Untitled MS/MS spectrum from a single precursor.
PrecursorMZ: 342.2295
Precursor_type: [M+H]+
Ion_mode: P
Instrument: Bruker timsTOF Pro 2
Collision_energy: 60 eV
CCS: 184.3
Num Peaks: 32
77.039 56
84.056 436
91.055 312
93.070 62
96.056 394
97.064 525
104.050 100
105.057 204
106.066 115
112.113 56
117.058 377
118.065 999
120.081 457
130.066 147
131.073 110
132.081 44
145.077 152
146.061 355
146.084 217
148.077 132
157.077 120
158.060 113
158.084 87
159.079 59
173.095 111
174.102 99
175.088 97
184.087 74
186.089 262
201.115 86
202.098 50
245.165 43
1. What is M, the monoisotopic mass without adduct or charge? 341.2216
2. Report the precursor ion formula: C19H28N5O+
3. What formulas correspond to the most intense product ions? 146.061 C9H8NO+, 120.081 C8H10N+, 118.065 C8H8N+, 117.058 C8H7N+, 97.064 C6H9O+, 96.056 C4H6N3+, 91.055 C7H7+, 84.056 C3H6N3+
4. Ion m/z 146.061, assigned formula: C9H8NO+
5. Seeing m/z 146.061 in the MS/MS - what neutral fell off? C10H20N4
6. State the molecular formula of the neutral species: C19H27N5O
7. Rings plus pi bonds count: 9
8. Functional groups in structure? amide, aniline nitrogen, benzene ring, piperidine
9. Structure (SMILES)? c1nc(CNc2cc(C(=O)N3CC(C)CC(C)C3)ccc2C)n(C)n1
